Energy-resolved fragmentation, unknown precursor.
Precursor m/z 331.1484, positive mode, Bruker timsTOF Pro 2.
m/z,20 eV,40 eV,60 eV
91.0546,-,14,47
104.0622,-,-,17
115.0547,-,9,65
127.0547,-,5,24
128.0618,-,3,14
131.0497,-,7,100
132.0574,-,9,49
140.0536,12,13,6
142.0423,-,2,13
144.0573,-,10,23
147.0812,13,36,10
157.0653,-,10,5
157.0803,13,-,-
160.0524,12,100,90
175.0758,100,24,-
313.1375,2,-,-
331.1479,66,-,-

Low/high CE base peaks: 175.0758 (C11H11O2+) / 131.0497 (C9H7O+).
ADDUCT: [M+H]+
FRAGMENTS: 175.0758 C11H11O2+; 160.0524 C10H8O2+; 157.0803 C7H13N2S+; 147.0812 C10H11O+; 144.0573 C10H8O+; 142.0423 C10H6O+; 140.0536 C7H10NS+; 132.0574 C9H8O+
FORMULA: C18H22N2O2S
SMILES: COc1ccccc1C1CC1C(=O)NCc1nc(C(C)C)cs1
